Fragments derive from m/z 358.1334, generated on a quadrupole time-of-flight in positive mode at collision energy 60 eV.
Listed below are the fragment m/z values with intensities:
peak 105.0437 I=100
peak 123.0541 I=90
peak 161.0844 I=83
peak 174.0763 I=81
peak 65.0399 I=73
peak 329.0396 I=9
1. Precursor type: [M+Na]+
2. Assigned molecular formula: C17H19F2N3O2
3. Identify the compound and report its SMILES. c1(F)ccc(C2CN(C(=O)c3cnn(C(C)C)c3)CCO2)cc1F
